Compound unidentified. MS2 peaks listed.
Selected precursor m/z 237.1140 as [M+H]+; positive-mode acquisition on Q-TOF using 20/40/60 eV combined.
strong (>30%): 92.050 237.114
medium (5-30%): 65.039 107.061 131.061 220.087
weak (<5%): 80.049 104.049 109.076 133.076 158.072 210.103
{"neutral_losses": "H3N (ammonia) to 220.087", "formula": "C14H12N4", "smiles": "n1cnc(NCc2ccccn2)c2ccccc12"}
